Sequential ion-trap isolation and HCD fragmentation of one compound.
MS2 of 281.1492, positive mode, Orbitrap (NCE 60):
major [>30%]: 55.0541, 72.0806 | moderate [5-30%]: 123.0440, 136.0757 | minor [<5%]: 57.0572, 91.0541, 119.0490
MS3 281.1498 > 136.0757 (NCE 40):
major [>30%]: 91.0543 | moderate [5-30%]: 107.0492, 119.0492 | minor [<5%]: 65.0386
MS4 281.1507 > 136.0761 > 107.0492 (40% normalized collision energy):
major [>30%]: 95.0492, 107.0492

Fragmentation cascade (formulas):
C14H21N2O4+ -(C6H11NO3)-> C8H10NO+ -(CH3N)-> C7H7O+
ADDUCT: [M+H]+
FORMULA: C14H20N2O4
CLASS: Organic acids and derivatives > Carboxylic acids and derivatives > Amino acids, peptides, and analogues
NAME: Val-Tyr
SMILES: CC(C)C(N)C(=O)NC(Cc1ccc(O)cc1)C(=O)O
